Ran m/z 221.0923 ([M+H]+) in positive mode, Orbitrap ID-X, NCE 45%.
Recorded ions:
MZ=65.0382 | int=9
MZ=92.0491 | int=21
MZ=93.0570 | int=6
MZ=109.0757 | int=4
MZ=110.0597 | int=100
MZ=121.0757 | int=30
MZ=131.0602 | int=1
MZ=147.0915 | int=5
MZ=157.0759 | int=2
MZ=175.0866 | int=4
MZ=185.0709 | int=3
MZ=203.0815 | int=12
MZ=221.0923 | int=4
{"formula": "C11H12N2O3", "rdbe": "7", "groups": "carboxylic acid; lactam; pyridine", "smiles": "O=C(O)C1CC(=O)N(Cc2ccccn2)C1"}
